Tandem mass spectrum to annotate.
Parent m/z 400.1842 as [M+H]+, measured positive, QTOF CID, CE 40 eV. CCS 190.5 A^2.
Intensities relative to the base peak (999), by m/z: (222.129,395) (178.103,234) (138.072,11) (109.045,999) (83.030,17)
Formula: C22H23F2N3O2
Smiles: Fc1ccc(Cc2noc(CN(Cc3ccc(F)cc3)C3CCOCC3)n2)cc1
